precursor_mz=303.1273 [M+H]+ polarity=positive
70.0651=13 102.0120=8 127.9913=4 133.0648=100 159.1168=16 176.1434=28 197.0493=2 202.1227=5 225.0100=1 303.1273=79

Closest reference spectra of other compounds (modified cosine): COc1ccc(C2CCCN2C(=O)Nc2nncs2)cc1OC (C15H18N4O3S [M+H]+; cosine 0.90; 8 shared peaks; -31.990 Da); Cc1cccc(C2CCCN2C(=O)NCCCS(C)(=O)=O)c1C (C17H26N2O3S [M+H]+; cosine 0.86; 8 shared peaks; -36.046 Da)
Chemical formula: C15H18N4OS
Formula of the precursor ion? C15H19N4OS+
Precursor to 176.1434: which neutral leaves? C3HN3OS
What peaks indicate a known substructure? 70.0651 = pyrrolinium (proline/pyrrolidine immonium)
Assigned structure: Cc1ccc(C)c(C2CCCN2C(=O)Nc2cnns2)c1
Which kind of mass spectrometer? Orbitrap ID-X
Which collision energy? NCE 20
